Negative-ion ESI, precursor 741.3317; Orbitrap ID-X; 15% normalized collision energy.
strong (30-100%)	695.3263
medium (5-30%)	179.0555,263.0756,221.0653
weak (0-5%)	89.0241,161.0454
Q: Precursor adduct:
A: [M+HCOO]-
Q: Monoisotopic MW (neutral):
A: 696.3357
Q: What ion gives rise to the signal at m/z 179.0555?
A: C6H11O6-
Q: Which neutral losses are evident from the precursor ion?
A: CH2O2 (formic acid from the adduct) to 695.3263
Q: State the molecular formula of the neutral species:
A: C35H52O14
Q: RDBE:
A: 10
Q: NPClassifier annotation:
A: Terpenoids > Steroids > Cardenolides
Q: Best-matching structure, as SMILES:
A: CC12CCC(OC3OC(CO)C(O)C(O)C3OC3OC(CO)C(O)C(O)C3O)CC1=CCC1C2CCC2(C)C(C3=CC(=O)OC3)CCC12O
Q: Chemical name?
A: Xysmalorin
Q: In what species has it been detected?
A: Xysmalobium undulatum
